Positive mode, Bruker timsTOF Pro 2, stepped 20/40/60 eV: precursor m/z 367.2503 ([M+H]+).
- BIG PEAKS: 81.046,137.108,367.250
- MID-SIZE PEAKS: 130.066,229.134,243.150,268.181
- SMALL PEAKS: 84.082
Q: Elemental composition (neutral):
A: C22H30N4O
Q: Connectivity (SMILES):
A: CC(C)(C)n1cc(CN2Cc3ccccc3CC2C(=O)N2CCCC2)cn1
